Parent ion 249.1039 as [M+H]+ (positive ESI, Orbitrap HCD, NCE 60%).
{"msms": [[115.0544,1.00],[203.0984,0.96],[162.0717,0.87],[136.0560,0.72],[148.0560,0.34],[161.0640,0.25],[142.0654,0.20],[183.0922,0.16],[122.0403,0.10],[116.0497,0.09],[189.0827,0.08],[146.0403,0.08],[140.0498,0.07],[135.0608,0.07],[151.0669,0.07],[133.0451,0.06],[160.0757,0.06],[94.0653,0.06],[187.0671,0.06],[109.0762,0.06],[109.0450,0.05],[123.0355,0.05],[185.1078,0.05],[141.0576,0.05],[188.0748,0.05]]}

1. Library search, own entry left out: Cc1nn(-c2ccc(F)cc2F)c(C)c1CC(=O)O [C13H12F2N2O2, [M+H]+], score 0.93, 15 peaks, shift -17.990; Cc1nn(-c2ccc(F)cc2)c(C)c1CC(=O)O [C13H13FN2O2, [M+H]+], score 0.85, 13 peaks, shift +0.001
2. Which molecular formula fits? C13H13FN2O2
3. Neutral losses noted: CH2O2 (formic acid (or H2O + CO)) to 203.0984, C2H4O2 (acetic acid) to 189.0827
4. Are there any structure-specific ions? 109.0450 = fluorobenzyl
5. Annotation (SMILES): Cc1nn(-c2ccccc2F)c(C)c1CC(=O)O
